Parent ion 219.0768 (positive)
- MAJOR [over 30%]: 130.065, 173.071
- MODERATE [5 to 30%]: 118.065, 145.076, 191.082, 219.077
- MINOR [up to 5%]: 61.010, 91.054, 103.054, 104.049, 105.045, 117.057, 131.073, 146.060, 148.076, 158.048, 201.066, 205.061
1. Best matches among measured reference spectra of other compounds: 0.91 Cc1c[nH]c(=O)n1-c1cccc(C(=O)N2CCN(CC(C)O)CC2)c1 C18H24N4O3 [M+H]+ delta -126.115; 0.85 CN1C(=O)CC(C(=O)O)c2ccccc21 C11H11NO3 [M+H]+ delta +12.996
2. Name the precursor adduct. [M+H]+
3. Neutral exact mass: 218.0691
4. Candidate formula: C11H10N2O3
5. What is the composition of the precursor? C11H11N2O3+
6. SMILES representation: c1(C(=O)O)cccc(-n2c(C)c[nH]c2=O)c1
7. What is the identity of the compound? 3-(5-methyl-2-oxo-2,3-dihydro-1H-imidazol-1-yl)benzoic acid
8. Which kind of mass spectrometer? Orbitrap ID-X
9. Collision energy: NCE 45%
